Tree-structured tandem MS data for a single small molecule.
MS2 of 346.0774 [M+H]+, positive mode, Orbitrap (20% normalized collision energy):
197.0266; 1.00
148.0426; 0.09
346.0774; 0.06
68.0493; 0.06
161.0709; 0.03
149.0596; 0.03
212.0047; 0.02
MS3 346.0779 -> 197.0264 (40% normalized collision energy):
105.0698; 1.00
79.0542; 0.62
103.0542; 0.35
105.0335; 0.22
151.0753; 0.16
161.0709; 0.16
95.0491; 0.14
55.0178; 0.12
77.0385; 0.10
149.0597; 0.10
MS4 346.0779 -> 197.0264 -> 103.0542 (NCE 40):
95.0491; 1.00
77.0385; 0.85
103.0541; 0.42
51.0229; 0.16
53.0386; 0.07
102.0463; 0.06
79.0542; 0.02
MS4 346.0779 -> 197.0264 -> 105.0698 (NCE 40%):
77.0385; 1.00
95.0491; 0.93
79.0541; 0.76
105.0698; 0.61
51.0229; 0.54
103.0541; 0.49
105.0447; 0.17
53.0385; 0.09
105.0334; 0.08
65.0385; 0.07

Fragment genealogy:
C14H20NO5S2+ -(C5H11NO2S)-> C9H9O3S+ -(CH2O3S)-> C8H7+
C14H20NO5S2+ -(C5H11NO2S)-> C9H9O3S+ -(CO3S)-> C8H9+
{"formula": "C14H19NO5S2", "smiles": "CS(=O)(=O)C1CCN(S(=O)(=O)c2ccc3c(c2)CCCO3)C1"}
